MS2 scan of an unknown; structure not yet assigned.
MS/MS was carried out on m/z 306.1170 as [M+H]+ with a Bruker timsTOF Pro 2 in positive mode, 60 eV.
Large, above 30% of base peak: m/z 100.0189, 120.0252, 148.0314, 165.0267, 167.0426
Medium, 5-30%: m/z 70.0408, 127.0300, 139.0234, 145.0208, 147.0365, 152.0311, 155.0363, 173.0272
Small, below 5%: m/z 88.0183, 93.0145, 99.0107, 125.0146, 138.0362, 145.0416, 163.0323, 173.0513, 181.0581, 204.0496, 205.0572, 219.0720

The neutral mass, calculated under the [M+H]+ assumption, is 306.1170 - 1.0073 = 305.1097 Da.
10 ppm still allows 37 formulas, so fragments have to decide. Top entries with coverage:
C12H18F2N3O2P -2.4 ppm, 65%
C14H13F2N5O +3.0 ppm, 99%
C14H16FN5S -4.3 ppm, 60%
C9H16FN7O2S +8.9 ppm, 66%
We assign C14H13F2N5O, which fits the MS/MS peaks best (+3.0 ppm; RDBE = 10).
Going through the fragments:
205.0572 C11H7F2N2+, loss of C3H7N3O
204.0496 C11H6F2N2+, loss of C3H8N3O
167.0426 C8H5F2N2+, loss of C6H9N3O
165.0267 C8H3F2N2+, loss of C6H11N3O
152.0311 C8H4F2N+, loss of C6H10N4O
139.0234 C7H3F2N+, loss of C7H11N4O
70.0408 C2H4N3+, loss of C12H10F2N2O
Fragments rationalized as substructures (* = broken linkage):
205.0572 *C1(*)CCN(c2c(F)cc(C#N)cc2F)C1
204.0496 *C1(*)CCN(c2c(F)cc(C#N)cc2F)C1
139.0234 *c1c(F)cc(C#N)cc1F
70.0408 *n1ccnn1
The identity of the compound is N#Cc1cc(F)c(N2CCC(O)(Cn3ccnn3)C2)c(F)c1, formula C14H13F2N5O.
